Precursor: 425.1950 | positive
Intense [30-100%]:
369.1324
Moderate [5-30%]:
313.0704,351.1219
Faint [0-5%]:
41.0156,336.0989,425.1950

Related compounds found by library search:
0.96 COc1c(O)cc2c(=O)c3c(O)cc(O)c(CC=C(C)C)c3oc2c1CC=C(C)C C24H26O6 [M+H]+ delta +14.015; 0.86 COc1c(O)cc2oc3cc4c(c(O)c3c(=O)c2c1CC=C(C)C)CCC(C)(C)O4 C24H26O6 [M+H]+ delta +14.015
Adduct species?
[M+H]+
Neutral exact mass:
424.1886
Candidate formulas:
C18H31ClF2N4OS (+0.5 ppm), C25H28O6 (-2.0 ppm), C18H33O9P (+3.5 ppm), C18H34ClFN4S2 (-4.8 ppm); 75 CHNOPSFCl formulas within 5 ppm
Deduce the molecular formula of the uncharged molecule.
C25H28O6
Detected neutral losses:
C4H8 (butene) to 369.1324
What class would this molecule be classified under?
Organoheterocyclic compounds > Benzopyrans
What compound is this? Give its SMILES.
CC(C)=CCc1c(OC)c(OC)cc2oc3cc(O)c(CC=C(C)C)c(O)c3c(=O)c12
What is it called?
Cowaxanthone B
Best-documented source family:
Clusiaceae
Instrument:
Orbitrap ID-X
Energy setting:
NCE 30
